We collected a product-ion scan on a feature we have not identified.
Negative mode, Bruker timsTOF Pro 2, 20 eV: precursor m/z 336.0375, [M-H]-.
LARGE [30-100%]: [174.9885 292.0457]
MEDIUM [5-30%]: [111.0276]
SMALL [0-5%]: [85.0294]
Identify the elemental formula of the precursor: C15H14NO4S2-
Annotated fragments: 292.0457 C14H14NO2S2-; 174.9885 C6H7O2S2-; 111.0276 C6H7S-
Which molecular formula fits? C15H15NO4S2
Detected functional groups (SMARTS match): carboxylic acid, aniline nitrogen, sulfonamide, benzene ring, thiophene
SMILES: CCc1ccc(S(=O)(=O)N2CC(C(=O)O)c3ccccc32)s1
